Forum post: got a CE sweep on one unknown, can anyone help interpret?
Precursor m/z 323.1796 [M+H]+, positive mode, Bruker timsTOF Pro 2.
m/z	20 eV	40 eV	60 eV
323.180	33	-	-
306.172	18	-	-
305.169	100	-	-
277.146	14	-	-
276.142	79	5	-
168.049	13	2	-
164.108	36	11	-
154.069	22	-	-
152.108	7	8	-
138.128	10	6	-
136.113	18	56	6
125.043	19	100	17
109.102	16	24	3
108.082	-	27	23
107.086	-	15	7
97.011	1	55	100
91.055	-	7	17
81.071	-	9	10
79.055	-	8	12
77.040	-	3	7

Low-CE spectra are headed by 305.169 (C17H25N2OS+); high-CE spectra are headed by 97.011 (C5H5S+).
1. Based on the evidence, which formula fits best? C17H26N2O2S
2. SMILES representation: CC(Cc1cccs1)NC(=O)C1(C2(O)CCNCC2)CCC1
